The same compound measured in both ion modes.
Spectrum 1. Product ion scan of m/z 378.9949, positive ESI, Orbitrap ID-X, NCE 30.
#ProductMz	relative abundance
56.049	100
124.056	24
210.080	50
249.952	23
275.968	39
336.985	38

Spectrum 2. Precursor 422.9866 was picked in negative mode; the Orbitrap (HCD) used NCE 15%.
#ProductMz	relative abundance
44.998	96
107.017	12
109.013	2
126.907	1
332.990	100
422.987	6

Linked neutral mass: 377.9876 from 378.9949 as [M+H]+; 377.9884 from 422.9866 as [M+HCOO]-
formula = C12H12FIN2O3
fragments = from the [M+HCOO]- precursor, 332.990 C11H11FIN2O-, 44.998 CHO2-
smiles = CC(=O)NCC1CN(c2ccc(I)c(F)c2)C(=O)O1
